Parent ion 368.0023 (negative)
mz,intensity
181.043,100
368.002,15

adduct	[M-H]-
neutral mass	369.0106
formula	C15H13Cl2N3O2S
precursor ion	C15H12Cl2N3O2S-
smiles	C1CC1C(=O)Nc1nc(CC(=O)Nc2ccc(Cl)c(Cl)c2)cs1
instrument	Orbitrap ID-X
collision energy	NCE 20
